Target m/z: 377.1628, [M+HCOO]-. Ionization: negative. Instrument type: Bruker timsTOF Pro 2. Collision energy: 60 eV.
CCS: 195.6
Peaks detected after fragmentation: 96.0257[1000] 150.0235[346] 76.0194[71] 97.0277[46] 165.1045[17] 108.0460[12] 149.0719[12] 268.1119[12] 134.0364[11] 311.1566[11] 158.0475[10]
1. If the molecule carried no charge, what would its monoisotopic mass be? 332.1649
2. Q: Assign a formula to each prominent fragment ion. 150.0235 C7H3FN2O-, 96.0257 C5H3FN-, 76.0194 C5H2N-
3. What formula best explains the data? C17H21FN4O2
4. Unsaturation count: 9
5. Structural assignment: CC(NC(=O)c1cn(C)nc1C1CCOCC1)c1cncc(F)c1
6. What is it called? N-[(1S)-1-(5-fluoropyridin-3-yl)ethyl]-1-methyl-3-(oxan-4-yl)-1H-pyrazole-4-carboxamide
